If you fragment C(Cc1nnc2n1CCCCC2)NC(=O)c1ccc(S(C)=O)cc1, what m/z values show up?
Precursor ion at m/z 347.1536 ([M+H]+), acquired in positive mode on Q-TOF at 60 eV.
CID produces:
ion 96.0029: 2 <C5H4S+>, ion 104.0261: 6, ion 108.0560: 10 <C5H6N3+>, ion 109.0638: 14, ion 122.0717: 30 <C6H8N3+>, ion 123.9984: 8, ion 136.0871: 2 <C7H10N3+>, ion 151.9931: 11, ion 164.1189: 100 <C9H14N3+>
